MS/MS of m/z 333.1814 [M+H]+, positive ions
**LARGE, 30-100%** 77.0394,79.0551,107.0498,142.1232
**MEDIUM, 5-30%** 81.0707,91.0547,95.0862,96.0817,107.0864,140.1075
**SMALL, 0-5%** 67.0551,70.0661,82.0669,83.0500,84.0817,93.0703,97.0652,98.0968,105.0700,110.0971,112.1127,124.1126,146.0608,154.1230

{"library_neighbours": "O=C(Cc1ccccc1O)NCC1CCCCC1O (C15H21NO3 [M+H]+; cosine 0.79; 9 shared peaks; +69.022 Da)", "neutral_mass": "332.1736", "formula": "C18H24N2O4", "smiles": "O=C(COc1ccccc1)NCC(=O)N1CCCC2(CCOC2)C1", "instrument": "Bruker timsTOF Pro 2", "collision_energy": "60 eV", "ccs": "178.1"}
